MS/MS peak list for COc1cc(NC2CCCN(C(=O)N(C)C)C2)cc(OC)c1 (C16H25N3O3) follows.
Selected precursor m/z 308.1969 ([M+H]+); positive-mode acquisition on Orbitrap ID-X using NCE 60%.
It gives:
72.0442 [100]
67.0540 [19]
110.0598 [10]
166.0863 [8]
190.0863 [5]
84.0805 [4]
82.0649 [3]
178.0863 [3]
